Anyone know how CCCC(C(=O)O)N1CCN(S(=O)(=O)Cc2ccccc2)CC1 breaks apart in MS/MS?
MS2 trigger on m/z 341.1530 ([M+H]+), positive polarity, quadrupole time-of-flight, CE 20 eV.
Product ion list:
Intense (> 30 %) | 91.0548 [C7H7+],185.1291 [C9H17N2O2+],277.1917,341.1537 [C16H25N2O4S+]
Moderate (5–30 %) | 84.0688 [C4H8N2+],141.1390 [C8H17N2+],183.1140 [C9H15N2O2+],231.1859,295.1483 [C15H23N2O2S+]
Faint (≤ 5 %) | 139.1237 [C8H15N2+],233.0962 [C9H17N2O3S+]
Ion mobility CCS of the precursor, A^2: 178.5
